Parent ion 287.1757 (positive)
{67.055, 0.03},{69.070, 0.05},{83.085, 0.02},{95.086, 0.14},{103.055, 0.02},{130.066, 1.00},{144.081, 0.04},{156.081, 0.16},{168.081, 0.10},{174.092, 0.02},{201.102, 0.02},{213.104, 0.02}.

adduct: [M+H]+
formula: C17H22N2O2
fragments: 130.066 C9H8N+; 95.086 C7H11+; 69.070 C5H9+; 67.055 C5H7+
rdbe: 8
groups: amide, benzene ring, indole
smiles: C1COC(C)(C)CC1NC(=O)Cn1ccc2ccccc21
name: N-(2,2-dimethyltetrahydro-2H-pyran-4-yl)-2-(1H-indol-1-yl)acetamide
instrument: Bruker timsTOF Pro 2
collision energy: 40 eV
ccs: 163.6
